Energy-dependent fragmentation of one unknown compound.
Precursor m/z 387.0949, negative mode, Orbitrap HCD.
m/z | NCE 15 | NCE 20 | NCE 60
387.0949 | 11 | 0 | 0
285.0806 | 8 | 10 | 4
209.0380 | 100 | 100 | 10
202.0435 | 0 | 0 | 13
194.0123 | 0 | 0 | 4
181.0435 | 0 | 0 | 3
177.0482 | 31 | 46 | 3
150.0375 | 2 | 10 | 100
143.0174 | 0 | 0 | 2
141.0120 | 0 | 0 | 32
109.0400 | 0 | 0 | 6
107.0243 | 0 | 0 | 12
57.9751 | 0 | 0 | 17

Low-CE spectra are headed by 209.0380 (C9H9N2O2S-); high-CE spectra are headed by 150.0375 (C8H8NS-).
1. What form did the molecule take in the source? [M-H]-
2. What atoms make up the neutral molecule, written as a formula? C18H20N4O2S2
3. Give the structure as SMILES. c1c(C)[nH]c(SC(CC)C(=O)Nc2sc3c(c2C#N)CCCC3)nc1=O
